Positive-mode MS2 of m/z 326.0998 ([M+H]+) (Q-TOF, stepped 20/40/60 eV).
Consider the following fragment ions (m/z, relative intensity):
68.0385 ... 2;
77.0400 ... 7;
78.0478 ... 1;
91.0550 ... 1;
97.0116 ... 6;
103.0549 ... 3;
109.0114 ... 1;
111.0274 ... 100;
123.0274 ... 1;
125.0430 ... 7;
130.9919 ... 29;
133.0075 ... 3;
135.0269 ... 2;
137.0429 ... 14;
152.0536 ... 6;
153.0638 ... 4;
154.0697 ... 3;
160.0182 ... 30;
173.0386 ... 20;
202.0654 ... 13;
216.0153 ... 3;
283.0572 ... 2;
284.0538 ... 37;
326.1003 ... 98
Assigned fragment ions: 284.0538 C11H14N3O2S2+; 130.9919 C3H3N2O2S+; 111.0274 C6H7S+. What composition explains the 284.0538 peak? C11H14N3O2S2+. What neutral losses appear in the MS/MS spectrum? C3H6 (propene) to 284.0538. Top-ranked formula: C14H19N3O2S2. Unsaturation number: 7. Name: 4-({4-methyl-4H,5H,6H,7H-thieno[3,2-c]pyridin-5-yl}sulfonyl)-1-(propan-2-yl)-1H-pyrazole. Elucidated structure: CC1c2ccsc2CCN1S(=O)(=O)c1cnn(C(C)C)c1.
